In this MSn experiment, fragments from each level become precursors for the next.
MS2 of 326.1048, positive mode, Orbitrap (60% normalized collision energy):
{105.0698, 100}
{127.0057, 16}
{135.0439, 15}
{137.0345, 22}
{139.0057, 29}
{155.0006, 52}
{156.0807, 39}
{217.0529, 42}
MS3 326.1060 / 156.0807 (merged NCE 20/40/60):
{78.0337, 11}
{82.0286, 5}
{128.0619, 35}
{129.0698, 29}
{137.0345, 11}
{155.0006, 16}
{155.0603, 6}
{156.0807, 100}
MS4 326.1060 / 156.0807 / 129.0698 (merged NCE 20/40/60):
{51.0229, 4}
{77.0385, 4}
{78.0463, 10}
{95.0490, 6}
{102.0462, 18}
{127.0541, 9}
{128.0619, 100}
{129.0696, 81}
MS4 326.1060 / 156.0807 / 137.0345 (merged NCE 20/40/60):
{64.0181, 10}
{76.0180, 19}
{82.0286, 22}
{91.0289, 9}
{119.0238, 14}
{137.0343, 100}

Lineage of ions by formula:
C18H17ClN3O+, minus C7H7ClN2O gives C11H10N+, minus CHN gives C10H9+
{"adduct": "[M+H]+", "formula": "C18H16ClN3O", "name": "EiM08-39230", "smiles": "O=C(CC(c1ccccc1)n1cccc1)Nc1ccc(Cl)nc1"}
